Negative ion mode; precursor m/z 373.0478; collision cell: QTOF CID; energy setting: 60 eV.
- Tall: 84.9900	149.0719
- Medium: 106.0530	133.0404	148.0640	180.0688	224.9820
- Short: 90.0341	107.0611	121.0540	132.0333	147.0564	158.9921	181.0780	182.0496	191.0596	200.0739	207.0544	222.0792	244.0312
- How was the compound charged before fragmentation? [M-H]-
- Which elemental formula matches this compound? C15H13F3N2O4S
- Best-matching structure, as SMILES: CC(=O)Nc1ccc(NS(=O)(=O)c2cccc(OC(F)(F)F)c2)cc1
